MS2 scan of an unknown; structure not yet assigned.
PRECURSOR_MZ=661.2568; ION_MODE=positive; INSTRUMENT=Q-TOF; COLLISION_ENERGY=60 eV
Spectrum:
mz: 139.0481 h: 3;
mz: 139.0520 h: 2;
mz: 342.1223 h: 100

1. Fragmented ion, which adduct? [2M+Na]+
2. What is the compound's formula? C16H18FN3O3
3. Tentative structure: COc1cc(C(=O)N2CC(O)CC2c2cccc(F)c2)nn1C
